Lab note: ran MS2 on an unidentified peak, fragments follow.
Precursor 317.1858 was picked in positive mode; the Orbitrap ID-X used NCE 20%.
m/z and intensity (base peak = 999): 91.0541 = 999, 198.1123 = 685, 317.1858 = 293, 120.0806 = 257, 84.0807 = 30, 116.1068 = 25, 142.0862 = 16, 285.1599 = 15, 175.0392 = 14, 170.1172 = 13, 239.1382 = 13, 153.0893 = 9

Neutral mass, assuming [M+H]+: 317.1858 - 1.0073 = 316.1785 Da.
Formula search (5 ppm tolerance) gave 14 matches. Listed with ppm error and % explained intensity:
C16H26F2N2S +0.1 ppm, 96%
C18H24N2O3 -0.5 ppm, 100%
C12H25N6O2P +2.7 ppm, 66%
C15H25FN2O4 -4.1 ppm, 99%
Going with C18H24N2O3 here - most fragments fit it, -0.5 ppm off, RDBE 8.
Candidate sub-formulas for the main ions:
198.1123 C10H16NO3+, loss of C8H9N
120.0806 C8H10N+, loss of C10H15NO3
91.0541 C7H7+, loss of C11H18N2O3; benzyl/tropylium
Bond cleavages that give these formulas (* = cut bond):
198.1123 *C(=O)CC(*)C(=O)N1CCCC(OC)C1
120.0806 *CN(*)Cc1ccccc1
91.0541 *Cc1ccccc1
With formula C18H24N2O3, the structure that explains the spectrum is COC1CCCN(C(=O)C2CC(=O)N(Cc3ccccc3)C2)C1.
